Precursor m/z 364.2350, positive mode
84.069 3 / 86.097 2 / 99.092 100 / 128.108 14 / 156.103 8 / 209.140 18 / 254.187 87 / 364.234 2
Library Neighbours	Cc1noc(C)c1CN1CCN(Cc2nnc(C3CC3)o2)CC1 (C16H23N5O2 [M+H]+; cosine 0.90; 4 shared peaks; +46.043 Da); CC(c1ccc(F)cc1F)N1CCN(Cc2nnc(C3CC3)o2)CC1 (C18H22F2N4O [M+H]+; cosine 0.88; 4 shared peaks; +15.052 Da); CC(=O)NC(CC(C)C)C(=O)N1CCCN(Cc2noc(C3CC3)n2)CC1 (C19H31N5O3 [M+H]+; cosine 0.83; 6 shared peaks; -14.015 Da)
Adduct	[M+H]+
Neutral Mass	363.2270
Formula	C18H29N5O3
Fragments	254.187 C13H24N3O2+; 209.140 C10H17N4O+; 156.103 C8H14NO2+; 128.108 C7H14NO+; 99.092 C5H11N2+
Rdbe	7
Smiles	CCC(C)C(NC(C)=O)C(=O)N1CCN(C)C(c2nc(C3CC3)no2)C1
Instrument	Bruker timsTOF Pro 2
Collision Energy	20 eV
Ccs	190.9
